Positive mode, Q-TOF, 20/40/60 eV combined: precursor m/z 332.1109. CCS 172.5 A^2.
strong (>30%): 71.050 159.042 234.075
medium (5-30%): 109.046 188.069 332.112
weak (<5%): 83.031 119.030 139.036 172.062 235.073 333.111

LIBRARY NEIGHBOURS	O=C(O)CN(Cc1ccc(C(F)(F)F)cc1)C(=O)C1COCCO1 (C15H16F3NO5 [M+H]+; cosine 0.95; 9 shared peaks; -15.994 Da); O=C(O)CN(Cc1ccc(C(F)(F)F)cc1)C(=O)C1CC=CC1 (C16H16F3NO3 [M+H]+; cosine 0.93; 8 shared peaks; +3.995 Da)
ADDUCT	[M+H]+
FORMULA	C15H16F3NO4
FRAGMENTS	234.075 C10H11F3NO2+; 159.042 C8H6F3+; 71.050 C4H7O+
GROUPS	carboxylic acid; amide; benzene ring; trifluoromethyl
SMILES	O=C(O)CN(Cc1ccc(C(F)(F)F)cc1)C(=O)C1CCCO1
